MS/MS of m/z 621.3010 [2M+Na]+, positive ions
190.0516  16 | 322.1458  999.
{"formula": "C15H25NO3S", "groups": "methoxy, sulfonamide, benzene ring", "smiles": "COC(C)CS(=O)(=O)N(C)C(c1ccccc1)C(C)C", "instrument": "Bruker timsTOF Pro 2", "collision_energy": "40 eV", "ccs": "247.6"}
